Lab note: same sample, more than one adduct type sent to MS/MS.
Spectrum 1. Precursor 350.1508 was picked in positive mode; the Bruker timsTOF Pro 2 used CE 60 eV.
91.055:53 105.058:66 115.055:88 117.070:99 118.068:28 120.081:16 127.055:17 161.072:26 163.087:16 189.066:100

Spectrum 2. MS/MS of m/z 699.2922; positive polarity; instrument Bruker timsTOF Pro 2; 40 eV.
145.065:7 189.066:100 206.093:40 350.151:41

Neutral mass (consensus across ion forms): 349.1435 from 350.1508 as [M+H]+, 349.1425 from 699.2922 as [2M+H]+
Formula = C20H19N3O3
Fragments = from the [2M+H]+ precursor, 350.151 C20H20N3O3+; 206.093 C10H12N3O2+; 189.066 C10H9N2O2+; 145.065 C10H9O+
Smiles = O=C(NCCc1cc2ccccc2o1)c1ccc(N2CCNC2=O)cc1
